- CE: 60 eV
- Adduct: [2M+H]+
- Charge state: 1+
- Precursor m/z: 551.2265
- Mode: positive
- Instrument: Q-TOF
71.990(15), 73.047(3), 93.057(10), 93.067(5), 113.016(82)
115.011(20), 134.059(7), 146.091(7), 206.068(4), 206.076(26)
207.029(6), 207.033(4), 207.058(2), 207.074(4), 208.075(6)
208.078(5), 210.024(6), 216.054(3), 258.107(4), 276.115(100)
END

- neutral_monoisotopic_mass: 275.1092
- Formula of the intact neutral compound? C14H17N3OS
- Assigned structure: CC(C)C(=O)Nc1ccc(Sc2nccn2C)cc1
